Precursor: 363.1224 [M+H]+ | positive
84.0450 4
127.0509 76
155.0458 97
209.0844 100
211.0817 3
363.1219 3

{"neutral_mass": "362.1146", "formula": "C17H19ClN4O3", "groups": "amide, imide, aniline nitrogen, urea, benzene ring, aryl chloride", "smiles": "O=C1CCN(CC(=O)N2CCN(C3CC3)c3cc(Cl)ccc32)C(=O)N1", "instrument": "Bruker timsTOF Pro 2", "collision_energy": "20 eV", "ccs": "180.7"}
